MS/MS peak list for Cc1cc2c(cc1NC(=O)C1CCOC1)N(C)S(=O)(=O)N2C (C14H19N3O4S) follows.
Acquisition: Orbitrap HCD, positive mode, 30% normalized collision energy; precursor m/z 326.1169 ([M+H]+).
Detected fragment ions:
71.049 686 C4H7O+
99.044 999 C5H7O2+
137.071 287
164.118 414 C9H14N3+
173.021 137
191.105 144 C10H13N3O+
228.080 361 C9H14N3O2S+
244.144 179 C14H18N3O+
247.132 280 C13H17N3O2+
262.155 404 C14H20N3O2+
308.107 170 C14H18N3O3S+
